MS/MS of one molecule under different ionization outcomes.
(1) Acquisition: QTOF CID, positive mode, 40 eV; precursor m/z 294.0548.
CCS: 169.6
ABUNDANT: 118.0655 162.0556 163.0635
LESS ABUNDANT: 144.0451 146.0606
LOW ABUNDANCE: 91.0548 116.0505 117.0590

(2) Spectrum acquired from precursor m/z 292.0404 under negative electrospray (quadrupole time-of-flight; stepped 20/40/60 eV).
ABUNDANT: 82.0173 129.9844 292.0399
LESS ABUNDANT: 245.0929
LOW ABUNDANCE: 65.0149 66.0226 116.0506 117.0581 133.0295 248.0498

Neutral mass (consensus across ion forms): 293.0475 from 294.0548 as [M+H]+; 293.0477 from 292.0404 as [M-H]-
{"formula": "C12H11N3O4S", "fragments": "from the [M+H]+ precursor, 163.0635 C9H9NO2+; 162.0556 C9H8NO2+; 146.0606 C9H8NO+; 144.0451 C9H6NO+; 118.0655 C8H8N+", "smiles": "O=S(=O)(c1cnc[nH]1)N1CCc2cc(C(=O)O)ccc21"}
